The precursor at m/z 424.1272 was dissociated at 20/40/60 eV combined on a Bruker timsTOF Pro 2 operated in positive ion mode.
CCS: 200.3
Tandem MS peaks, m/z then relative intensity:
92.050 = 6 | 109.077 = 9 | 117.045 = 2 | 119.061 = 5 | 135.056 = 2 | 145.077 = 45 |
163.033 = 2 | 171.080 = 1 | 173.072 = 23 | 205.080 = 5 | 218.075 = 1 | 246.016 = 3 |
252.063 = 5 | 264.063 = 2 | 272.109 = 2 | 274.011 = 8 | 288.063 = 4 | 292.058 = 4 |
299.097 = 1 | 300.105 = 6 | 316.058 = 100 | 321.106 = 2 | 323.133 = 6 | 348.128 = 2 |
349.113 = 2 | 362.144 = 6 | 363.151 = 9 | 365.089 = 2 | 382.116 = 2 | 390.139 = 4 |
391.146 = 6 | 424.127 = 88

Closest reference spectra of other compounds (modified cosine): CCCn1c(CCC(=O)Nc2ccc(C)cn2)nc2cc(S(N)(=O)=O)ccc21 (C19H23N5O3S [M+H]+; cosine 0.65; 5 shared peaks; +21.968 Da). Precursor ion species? [M+H]+. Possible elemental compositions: C18H22FN5O2S2 (+0.1 ppm), C21H21N5OS2 (+2.8 ppm), C12H27FN3O8PS (-9.8 ppm); 202 CHNOPSFCl formulas within 10 ppm. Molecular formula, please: C21H21N5OS2. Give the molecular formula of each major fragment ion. 252.063 C11H14N3S2+; 173.072 C10H9N2O+; 145.077 C9H9N2+. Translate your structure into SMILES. Cc1cccc2nc(CSc3nc(N)c4c5c(sc4n3)CC(C)CC5)cc(=O)n12.
